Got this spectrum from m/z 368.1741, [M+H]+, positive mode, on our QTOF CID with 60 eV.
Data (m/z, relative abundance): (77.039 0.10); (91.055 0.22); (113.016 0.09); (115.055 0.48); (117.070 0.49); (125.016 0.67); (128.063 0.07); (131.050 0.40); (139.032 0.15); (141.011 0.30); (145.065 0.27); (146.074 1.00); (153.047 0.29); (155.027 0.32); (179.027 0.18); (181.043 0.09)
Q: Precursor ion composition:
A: C18H27ClN3O3+
Q: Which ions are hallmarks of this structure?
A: 125.016 = chlorobenzyl, 91.055 = benzyl/tropylium, 77.039 = phenyl
Q: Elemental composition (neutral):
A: C18H26ClN3O3
Q: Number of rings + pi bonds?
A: 7
Q: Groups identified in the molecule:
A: tertiary amine, urea, benzene ring, aryl chloride
Q: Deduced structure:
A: NC(=O)N1CCCN(Cc2cc(Cl)ccc2OCC2CCCO2)CC1
